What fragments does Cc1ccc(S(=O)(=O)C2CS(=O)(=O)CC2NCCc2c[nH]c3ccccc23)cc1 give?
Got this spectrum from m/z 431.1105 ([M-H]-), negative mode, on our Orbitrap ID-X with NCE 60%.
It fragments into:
strong (>30%): 63.962 [O2S-] 155.016 [C7H7O2S-] 185.107 [C12H13N2-]
medium (5-30%): 64.970 [HO2S-] 78.985 [CH3O2S-] 91.054 [C7H7-] 107.049 129.057 [C9H7N-] 130.065 [C9H8N-]
weak (<5%): 142.065 [C10H8N-] 159.091 [C10H11N2-]
